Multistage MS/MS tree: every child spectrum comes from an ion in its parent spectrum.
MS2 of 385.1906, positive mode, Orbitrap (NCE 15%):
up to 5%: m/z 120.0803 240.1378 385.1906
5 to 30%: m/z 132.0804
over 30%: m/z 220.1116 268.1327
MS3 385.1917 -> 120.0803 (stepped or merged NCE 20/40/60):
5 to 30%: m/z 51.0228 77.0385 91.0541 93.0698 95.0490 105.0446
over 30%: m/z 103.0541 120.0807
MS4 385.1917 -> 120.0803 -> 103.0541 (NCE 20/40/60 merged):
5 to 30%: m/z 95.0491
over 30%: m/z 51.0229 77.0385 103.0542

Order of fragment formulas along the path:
C25H25N2O2+ -(C17H15NO2)-> C8H10N+ -(H3N)-> C8H7+
Give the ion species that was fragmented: [M+H]+. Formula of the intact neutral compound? C25H24N2O2. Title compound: N-[2-(1H-indol-3-yl)-2-phenylethyl]-2-(4-methylphenoxy)acetamide. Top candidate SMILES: O(CC(=O)NCC(c1ccccc1)c1c[nH]c2ccccc12)c1ccc(C)cc1.
